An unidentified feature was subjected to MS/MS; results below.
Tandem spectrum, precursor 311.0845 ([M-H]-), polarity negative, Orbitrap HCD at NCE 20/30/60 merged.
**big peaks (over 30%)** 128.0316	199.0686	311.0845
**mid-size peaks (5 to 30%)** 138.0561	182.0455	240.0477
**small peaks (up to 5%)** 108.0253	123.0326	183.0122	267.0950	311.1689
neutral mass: 312.0922
precursor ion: C14H13F2N2O4-
fragments: 267.0950 C13H13F2N2O2-; 199.0686 C9H9F2N2O-; 182.0455 C8H8NO4-; 138.0561 C7H8NO2-; 128.0316 C6H4F2N-; 123.0326 C6H5NO2-
neutral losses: CO2 (carbon dioxide) to 267.0950
formula: C14H14F2N2O4
rdbe: 8
groups: carboxylic acid; amide; benzene ring; aryl fluoride
smiles: Fc1cc(F)cc(NC(=O)CN(C)C(=O)C2CC2C(=O)O)c1
